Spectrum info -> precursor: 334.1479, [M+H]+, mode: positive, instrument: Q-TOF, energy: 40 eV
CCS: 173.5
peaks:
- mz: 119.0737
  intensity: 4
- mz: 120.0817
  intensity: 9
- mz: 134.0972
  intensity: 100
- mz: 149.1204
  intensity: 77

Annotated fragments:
149.1204 C10H15N+; 134.0972 C9H12N+; 120.0817 C8H10N+
Peak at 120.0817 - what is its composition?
C8H10N+
Formula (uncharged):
C18H23NO3S
IHD?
8
Structural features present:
methoxy; aniline nitrogen; sulfonamide; benzene ring
Structure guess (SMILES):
CCc1cccc(CC)c1NS(=O)(=O)c1cc(C)ccc1OC
Proposed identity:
N-(2,6-diethylphenyl)-2-methoxy-5-methylbenzene-1-sulfonamide
